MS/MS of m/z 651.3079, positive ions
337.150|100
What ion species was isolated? [2M+Na]+
Based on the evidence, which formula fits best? C16H21F3N2O
Peak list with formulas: 337.150 C16H21F3N2NaO+
Which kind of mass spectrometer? Bruker timsTOF Pro 2
Which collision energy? 20 eV
CCS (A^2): 238.7
